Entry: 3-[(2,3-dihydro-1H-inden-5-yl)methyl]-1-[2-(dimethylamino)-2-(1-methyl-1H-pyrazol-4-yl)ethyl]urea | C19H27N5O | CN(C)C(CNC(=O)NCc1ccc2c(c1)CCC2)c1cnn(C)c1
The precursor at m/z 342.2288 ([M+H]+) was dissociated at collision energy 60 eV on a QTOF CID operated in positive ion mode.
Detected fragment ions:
(80.050, 5)
(82.052, 6)
(83.060, 16)
(91.054, 57)
(95.060, 13)
(97.076, 12)
(109.064, 7)
(115.055, 16)
(116.062, 29)
(124.087, 19)
(129.070, 13)
(131.086, 100)
